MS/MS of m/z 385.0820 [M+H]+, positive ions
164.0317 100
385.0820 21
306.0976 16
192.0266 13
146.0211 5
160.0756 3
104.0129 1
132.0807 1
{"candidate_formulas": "C14H22ClFN2O3S2 (+0.7 ppm), C17H15F3N2O3S (-2.1 ppm), C13H17ClF3N4O2P (+4.6 ppm); 104 CHNOPSFCl formulas within 5 ppm", "formula": "C17H15F3N2O3S", "fragments": "306.0976 C16H13F3N2O+, 160.0756 C10H10NO+, 146.0211 C6H3F3N+", "name": "7-methanesulfonyl-1-[5-(trifluoromethyl)pyridine-2-carbonyl]-1,2,3,4-tetrahydroquinoline", "smiles": "CS(=O)(=O)c1ccc2c(c1)N(C(=O)c1ccc(C(F)(F)F)cn1)CCC2", "instrument": "Orbitrap ID-X", "collision_energy": "merged NCE 15/20/30/60"}
